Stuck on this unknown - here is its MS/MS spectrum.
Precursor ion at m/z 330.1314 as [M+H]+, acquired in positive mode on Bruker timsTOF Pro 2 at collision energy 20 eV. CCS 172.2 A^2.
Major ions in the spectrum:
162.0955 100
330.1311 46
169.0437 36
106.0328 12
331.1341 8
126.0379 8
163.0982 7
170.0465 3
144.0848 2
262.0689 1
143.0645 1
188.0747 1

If [M+H]+ is correct, the neutral compound is 330.1314 - 1.0073 = 329.1241 Da.
49 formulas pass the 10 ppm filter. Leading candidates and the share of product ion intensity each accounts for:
C19H20FNOS -2.6 ppm, 92%
C14H23N3O2S2 +2.9 ppm, 94%
C12H25FNO4PS +4.6 ppm, 94%
C16H24ClNO2S +7.6 ppm, 94%
Equal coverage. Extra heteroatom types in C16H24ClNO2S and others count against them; C14H23N3O2S2 stands (+2.9 ppm, RDBE 5).
Sub-formulas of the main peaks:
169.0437 C7H9N2OS+, loss of C7H15NOS
162.0955 C7H16NOS+, loss of C7H8N2OS
126.0379 C6H8NS+, loss of C8H16N2O2S
106.0328 C3H8NOS+, loss of C11H16N2OS
Answer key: N-[(5-ethyl-1,3-thiazol-2-yl)methyl]-7,7-dimethyl-1-oxo-1lambda4,4-thiazepane-4-carboxamide (C14H23N3O2S2); SMILES CCc1cnc(CNC(=O)N2CCS(=O)C(C)(C)CC2)s1
